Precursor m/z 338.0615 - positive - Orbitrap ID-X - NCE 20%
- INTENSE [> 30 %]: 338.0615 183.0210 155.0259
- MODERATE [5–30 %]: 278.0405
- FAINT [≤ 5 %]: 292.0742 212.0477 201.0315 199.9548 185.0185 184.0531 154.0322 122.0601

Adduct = [M+H]+
Formula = C16H16ClNO3S
Class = Amino acids, peptides, and analogues
Smiles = COC(=O)C(c1ccccc1Cl)N1CCC2SC(=O)C=C2C1
Name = clopidogrel thiolactone
